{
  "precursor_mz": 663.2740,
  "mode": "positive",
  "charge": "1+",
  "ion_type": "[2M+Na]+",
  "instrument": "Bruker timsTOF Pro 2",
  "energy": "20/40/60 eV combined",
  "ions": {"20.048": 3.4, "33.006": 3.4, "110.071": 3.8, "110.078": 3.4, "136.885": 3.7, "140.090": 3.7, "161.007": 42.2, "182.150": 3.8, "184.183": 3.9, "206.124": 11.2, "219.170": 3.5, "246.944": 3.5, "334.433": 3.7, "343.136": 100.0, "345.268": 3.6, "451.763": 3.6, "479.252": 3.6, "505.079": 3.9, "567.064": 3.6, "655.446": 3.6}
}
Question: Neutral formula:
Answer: C14H20N6OS
Question: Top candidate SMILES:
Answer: CCC(SC)C(=O)N1CCN(c2cncc3ncnn23)CC1
